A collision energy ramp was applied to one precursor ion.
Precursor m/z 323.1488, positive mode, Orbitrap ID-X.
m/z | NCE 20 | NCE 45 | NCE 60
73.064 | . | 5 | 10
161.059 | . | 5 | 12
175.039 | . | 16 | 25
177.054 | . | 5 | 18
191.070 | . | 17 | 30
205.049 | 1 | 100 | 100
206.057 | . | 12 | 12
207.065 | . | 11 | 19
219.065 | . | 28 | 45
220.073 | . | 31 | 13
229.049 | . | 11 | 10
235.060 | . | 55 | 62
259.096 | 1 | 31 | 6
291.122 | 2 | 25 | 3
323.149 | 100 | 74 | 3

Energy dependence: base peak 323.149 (C17H23O6+) at low CE -> 205.049 (C11H9O4+) at high CE.
- Adduct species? [M+H]+
- Propose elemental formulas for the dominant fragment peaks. 291.122 C16H19O5+; 259.096 C15H15O4+; 235.060 C12H11O5+; 229.049 C13H9O4+; 220.073 C12H12O4+; 219.065 C12H11O4+; 207.065 C11H11O4+; 206.057 C11H10O4+
- Which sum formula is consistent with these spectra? C17H22O6
- Classification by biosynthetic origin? Shikimates and Phenylpropanoids / Coumarins
- Identify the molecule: 6-[(2S)-2-hydroxy-3-methoxy-3-methylbutyl]-5,7-dimethoxychromen-2-one
- Top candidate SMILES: COc1cc2oc(=O)ccc2c(OC)c1CC(O)C(C)(C)OC
- Taxa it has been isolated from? Toddalia asiatica
